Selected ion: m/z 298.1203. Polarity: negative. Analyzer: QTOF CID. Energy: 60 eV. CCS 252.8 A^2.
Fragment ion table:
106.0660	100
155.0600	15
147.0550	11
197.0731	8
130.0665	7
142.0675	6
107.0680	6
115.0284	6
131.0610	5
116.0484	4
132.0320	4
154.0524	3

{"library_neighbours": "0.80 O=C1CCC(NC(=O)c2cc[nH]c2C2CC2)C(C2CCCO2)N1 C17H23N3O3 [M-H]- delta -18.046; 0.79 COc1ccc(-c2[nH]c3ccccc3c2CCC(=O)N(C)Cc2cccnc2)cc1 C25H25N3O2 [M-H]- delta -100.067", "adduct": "[M-H]-", "candidate_formulas": "C10H23Cl2N5O (-1.3 ppm), C16H17N3O3 (+2.0 ppm), C14H19F2N3S (+2.7 ppm); 31 CHNOPSFCl formulas within 10 ppm", "formula": "C16H17N3O3", "fragments": "197.0731 C12H9N2O-; 155.0600 C10H7N2-; 147.0550 C8H7N2O-", "groups": "carboxylic acid; amide; benzene ring; pyrazole", "smiles": "Cc1ccccc1-n1ncc(C(=O)NC2(C(=O)O)CC2)c1C", "name": "1-[5-methyl-1-(2-methylphenyl)-1H-pyrazole-4-amido]cyclopropane-1-carboxylic acid"}
